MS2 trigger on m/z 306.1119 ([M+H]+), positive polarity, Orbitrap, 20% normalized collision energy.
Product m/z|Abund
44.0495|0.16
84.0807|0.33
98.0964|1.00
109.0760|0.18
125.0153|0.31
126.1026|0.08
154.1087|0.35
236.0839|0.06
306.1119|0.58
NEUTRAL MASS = 305.1043
PRECURSOR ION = C14H17ClN5O+
DIAGNOSTIC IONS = 125.0153 = chlorobenzyl, 84.0807 = tetrahydropyridinium (piperidine type)
FORMULA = C14H16ClN5O
GROUPS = amide, benzene ring, piperidine, aryl chloride
SMILES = O=C(Cc1cccc(Cl)c1)N1CCCC(c2nn[nH]n2)C1
